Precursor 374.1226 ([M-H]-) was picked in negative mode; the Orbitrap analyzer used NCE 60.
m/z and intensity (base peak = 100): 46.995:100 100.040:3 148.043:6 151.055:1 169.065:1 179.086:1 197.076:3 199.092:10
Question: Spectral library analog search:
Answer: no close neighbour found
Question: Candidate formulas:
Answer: C16H21N7S2 (-0.3 ppm), C13H26ClNO9 (+0.7 ppm), C20H22FNO3S (-1.5 ppm), C15H25N3O4S2 (+3.3 ppm); 46 CHNOPSFCl formulas within 5 ppm
Question: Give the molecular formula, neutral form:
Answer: C20H22FNO3S
Question: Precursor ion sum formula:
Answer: C20H21FNO3S-
Question: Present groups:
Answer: carboxylic acid; amide; thioether; benzene ring; aryl fluoride
Question: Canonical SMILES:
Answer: C(CCSC)(NC(=O)C(C)c1ccc(-c2ccccc2)c(F)c1)C(=O)O
Question: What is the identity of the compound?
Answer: Flurbiprofen L-methionine
